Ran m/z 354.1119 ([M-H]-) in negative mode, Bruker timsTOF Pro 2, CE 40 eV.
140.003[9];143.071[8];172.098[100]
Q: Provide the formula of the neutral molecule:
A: C17H22ClNO5
Q: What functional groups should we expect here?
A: carboxylic acid; amide; methoxy; benzene ring; aryl chloride
Q: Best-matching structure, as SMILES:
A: COc1ccc(Cl)cc1CC(=O)NCC(C(=O)O)C1CCOCC1
